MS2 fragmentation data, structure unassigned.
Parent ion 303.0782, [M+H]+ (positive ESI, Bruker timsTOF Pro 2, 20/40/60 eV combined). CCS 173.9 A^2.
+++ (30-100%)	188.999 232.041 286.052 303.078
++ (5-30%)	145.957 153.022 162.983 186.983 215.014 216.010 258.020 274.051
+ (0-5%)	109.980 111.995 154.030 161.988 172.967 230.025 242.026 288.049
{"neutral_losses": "H3N (ammonia) to 286.052", "formula": "C12H16Cl2N4O", "smiles": "NCCC(=O)N1CCN(c2ncc(Cl)cc2Cl)CC1"}
